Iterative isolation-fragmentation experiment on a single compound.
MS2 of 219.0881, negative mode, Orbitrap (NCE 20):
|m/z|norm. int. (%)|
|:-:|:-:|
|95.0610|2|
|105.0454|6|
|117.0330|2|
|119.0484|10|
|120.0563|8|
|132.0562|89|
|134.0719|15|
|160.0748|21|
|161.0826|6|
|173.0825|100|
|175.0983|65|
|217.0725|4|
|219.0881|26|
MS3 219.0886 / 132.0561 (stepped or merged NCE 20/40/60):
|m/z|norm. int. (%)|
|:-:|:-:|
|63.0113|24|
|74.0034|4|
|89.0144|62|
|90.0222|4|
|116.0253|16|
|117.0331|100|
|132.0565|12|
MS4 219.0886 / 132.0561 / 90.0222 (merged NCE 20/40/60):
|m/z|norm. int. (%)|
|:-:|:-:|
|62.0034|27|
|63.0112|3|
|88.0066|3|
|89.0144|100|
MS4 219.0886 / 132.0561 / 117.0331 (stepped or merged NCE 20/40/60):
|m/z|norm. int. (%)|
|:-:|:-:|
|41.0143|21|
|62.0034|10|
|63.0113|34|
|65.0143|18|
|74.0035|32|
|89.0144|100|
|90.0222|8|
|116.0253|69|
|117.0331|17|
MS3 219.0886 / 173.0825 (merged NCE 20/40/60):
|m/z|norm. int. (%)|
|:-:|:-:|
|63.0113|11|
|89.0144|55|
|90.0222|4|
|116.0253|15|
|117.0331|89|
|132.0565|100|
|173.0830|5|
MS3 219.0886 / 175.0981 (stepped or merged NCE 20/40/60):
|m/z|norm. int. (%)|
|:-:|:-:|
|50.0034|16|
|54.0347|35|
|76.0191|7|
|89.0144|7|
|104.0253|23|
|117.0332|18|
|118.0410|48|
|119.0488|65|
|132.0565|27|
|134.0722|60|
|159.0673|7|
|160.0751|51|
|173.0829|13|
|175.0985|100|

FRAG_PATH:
C10H11N4O2-, minus C3H5NO2 gives C7H6N3-, minus C2H4N gives C5H2N2-
C10H11N4O2-, minus C3H5NO2 gives C7H6N3-, minus CH3 gives C6H3N3-
C10H11N4O2-, minus CH2O2 gives C9H9N4-
C10H11N4O2-, minus CO2 gives C9H11N4-
Q: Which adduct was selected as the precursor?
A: [M-H]-
Q: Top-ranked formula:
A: C10H12N4O2
Q: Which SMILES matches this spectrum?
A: Cc1nn(C)cc1-c1ccn(CC(=O)O)n1
